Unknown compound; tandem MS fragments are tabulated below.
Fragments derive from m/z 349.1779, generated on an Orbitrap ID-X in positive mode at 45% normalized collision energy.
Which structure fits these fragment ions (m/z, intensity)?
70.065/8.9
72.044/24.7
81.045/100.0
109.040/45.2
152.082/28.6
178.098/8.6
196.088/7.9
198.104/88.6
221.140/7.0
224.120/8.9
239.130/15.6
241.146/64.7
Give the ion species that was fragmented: [M+H]+. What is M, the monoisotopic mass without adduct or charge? 348.1710. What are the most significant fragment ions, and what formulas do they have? 241.146 C11H18FN4O+; 239.130 C11H16FN4O+; 224.120 C11H15FN3O+; 198.104 C9H13FN3O+; 152.082 C7H10N3O+; 109.040 C5H5N2O+; 81.045 C4H5N2+; 72.044 C3H6NO+. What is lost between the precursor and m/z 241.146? C5H4N2O. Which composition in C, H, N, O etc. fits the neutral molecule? C16H21FN6O2. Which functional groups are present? amide, aniline nitrogen, piperazine, pyrazole, pyrimidine, aryl fluoride. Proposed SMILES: CC(C)c1nc(N2CCN(C(=O)Cn3cccn3)CC2)[nH]c(=O)c1F.
